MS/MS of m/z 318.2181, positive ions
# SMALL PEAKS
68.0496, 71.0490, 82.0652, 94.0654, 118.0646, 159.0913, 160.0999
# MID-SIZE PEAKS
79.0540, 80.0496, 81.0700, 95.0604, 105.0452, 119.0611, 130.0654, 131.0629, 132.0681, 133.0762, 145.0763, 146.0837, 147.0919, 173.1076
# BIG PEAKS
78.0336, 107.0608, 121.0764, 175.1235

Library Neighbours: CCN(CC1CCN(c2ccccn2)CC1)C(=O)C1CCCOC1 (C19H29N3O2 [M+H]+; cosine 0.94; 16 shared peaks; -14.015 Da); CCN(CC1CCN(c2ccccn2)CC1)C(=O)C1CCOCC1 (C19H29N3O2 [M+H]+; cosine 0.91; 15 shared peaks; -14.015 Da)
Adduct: [M+H]+
Neutral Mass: 317.2103
Formula: C18H27N3O2
Precursor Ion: C18H28N3O2+
Fragments: 175.1235 C11H15N2+, 147.0919 C9H11N2+, 145.0763 C9H9N2+, 133.0762 C8H9N2+, 121.0764 C7H9N2+, 119.0611 C7H7N2+, 107.0608 C6H7N2+, 78.0336 C5H4N+
Rdbe: 7
Groups: amide; alcohol; pyridine; piperidine
Smiles: C1CC(O)(C(=O)N(CC)CC2CCN(c3ccccn3)CC2)C1
Instrument: Bruker timsTOF Pro 2
Collision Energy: 60 eV
Ccs: 173.9
